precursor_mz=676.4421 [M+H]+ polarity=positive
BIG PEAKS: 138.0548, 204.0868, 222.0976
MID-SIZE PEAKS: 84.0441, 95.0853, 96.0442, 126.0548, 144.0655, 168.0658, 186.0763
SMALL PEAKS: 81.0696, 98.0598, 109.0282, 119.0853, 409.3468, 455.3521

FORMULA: C38H61NO9
FRAGMENTS: 222.0976 C8H16NO6+, 204.0868 C8H14NO5+, 138.0548 C7H8NO2+
NP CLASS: Terpenoids / Triterpenoids
GROUPS: carboxylic acid, amide, alcohol, glycoside
SMILES: CC(=O)NC1C(OC2CCC3(C)C(CCC4(C)C3CC=C3C5CC(C)(C)CCC5(C(=O)O)C(O)CC34C)C2(C)C)OC(CO)C(O)C1O
INSTRUMENT: Orbitrap ID-X
COLLISION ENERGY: merged NCE 15/20/60
